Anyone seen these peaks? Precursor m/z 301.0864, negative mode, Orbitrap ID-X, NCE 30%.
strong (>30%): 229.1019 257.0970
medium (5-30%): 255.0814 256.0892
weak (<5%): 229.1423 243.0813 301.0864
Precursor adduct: [M-H]-. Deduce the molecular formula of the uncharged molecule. C20H14O3. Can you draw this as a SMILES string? O=C(O)c1ccccc1C(=O)c1ccc2c3c(cccc13)CC2.
